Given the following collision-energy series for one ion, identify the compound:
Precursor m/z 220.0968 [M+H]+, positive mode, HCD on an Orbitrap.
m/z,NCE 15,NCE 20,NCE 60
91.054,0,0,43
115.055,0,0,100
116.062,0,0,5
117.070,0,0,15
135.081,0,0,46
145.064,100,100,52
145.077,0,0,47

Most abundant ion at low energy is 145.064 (C10H9O+); at high energy it is 115.055 (C9H7+).
Q: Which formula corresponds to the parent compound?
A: C12H13NO3
Q: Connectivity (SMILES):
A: O=C(O)CNC(=O)c1ccc2c(c1)CCC2
